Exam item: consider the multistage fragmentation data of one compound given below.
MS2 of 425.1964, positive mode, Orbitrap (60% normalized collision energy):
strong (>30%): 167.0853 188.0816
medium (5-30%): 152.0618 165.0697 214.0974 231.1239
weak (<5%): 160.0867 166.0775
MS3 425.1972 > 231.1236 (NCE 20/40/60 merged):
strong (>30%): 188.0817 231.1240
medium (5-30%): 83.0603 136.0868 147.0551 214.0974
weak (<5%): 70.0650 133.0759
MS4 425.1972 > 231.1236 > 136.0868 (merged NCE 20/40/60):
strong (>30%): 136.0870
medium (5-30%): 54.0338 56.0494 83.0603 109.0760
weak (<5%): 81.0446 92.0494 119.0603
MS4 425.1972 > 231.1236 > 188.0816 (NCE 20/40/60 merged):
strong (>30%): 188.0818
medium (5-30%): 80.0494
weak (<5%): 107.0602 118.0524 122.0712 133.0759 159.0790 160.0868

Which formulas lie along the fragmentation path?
C26H25N4O2+ -(C14H10O)-> C12H15N4O+ -(C5H5NO)-> C7H10N3+
C26H25N4O2+ -(C14H10O)-> C12H15N4O+ -(C2H5N)-> C10H10N3O+
Adduct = [M+H]+
Formula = C26H24N4O2
Smiles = O=C(C(c1ccccc1)c1ccccc1)N1CCN(c2ccc(-c3ccco3)nn2)CC1
